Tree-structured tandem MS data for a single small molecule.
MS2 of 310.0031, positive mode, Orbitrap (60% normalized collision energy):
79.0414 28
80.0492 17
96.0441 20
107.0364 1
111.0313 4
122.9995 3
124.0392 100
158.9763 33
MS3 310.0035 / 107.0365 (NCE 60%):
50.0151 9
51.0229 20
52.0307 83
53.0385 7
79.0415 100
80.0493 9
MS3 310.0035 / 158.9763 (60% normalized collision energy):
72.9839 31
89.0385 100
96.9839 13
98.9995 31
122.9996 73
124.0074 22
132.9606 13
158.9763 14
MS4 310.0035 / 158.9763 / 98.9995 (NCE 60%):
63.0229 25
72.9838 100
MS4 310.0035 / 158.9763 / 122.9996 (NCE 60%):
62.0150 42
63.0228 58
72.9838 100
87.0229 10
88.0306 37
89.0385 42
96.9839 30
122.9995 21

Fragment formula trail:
C14H10Cl2NO3+, minus C8H5Cl2O2 gives C6H5NO+
C14H10Cl2NO3+, minus C7H5NO3 gives C7H5Cl2+, minus C2HCl gives C5H4Cl+
C14H10Cl2NO3+, minus C7H5NO3 gives C7H5Cl2+, minus ClH gives C7H4Cl+
{"adduct": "[M+H]+", "formula": "C14H9Cl2NO3", "smiles": "O=C(COC(=O)c1ccncc1)c1ccc(Cl)c(Cl)c1"}
